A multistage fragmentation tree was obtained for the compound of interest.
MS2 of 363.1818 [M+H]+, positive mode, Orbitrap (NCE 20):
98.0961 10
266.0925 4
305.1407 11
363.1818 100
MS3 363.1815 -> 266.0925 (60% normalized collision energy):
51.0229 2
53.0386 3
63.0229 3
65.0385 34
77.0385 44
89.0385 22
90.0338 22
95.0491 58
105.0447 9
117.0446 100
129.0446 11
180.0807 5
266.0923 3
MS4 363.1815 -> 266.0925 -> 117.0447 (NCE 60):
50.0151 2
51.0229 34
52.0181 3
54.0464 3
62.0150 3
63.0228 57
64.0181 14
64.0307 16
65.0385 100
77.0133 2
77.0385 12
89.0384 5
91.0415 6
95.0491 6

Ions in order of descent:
C21H23N4O2+ -(C6H11N)-> C15H12N3O2+
formula	C21H22N4O2
smiles	c1cccc(-c2nc(C(=O)N3CC(C)OC(C)C3)nn2-c2ccccc2)c1
